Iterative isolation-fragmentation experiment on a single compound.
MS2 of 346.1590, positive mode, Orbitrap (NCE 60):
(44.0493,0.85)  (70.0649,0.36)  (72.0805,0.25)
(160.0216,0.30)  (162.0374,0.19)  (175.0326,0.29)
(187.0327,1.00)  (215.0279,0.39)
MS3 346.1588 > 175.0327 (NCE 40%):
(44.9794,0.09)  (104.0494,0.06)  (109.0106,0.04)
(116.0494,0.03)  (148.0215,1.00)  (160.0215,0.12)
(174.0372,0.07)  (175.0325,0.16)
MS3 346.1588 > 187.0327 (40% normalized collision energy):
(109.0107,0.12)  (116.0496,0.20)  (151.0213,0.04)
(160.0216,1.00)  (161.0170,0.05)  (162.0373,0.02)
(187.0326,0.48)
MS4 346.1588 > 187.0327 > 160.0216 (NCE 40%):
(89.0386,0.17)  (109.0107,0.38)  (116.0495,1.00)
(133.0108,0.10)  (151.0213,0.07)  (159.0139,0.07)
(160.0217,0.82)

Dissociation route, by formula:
C18H24N3O2S+ -(C9H17NO2)-> C9H7N2S+
C18H24N3O2S+ -(C8H17NO2)-> C10H7N2S+ -(CHN)-> C9H6NS+
Q: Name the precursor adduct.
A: [M+H]+
Q: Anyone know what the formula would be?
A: C18H23N3O2S
Q: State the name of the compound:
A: (Chimeric precursor selection)
Q: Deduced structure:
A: CCCCOCCCN1CC(=O)C(c2nc3ccccc3s2)=C1N
